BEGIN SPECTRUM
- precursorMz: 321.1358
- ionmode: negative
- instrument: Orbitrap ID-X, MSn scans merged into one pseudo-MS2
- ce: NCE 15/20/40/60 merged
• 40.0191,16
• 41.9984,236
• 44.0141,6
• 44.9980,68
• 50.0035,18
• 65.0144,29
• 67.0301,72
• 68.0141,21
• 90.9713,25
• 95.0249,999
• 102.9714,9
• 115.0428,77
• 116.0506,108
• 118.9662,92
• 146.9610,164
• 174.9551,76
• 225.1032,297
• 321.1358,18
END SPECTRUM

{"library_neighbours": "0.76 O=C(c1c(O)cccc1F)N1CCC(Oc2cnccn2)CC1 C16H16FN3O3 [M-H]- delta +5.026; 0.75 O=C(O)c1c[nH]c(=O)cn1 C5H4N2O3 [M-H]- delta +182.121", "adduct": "[M-H]-", "formula": "C18H18N4O2", "smiles": "O=C(c1cc2ccccc2[nH]1)N1CCCC(Oc2cnccn2)C1"}
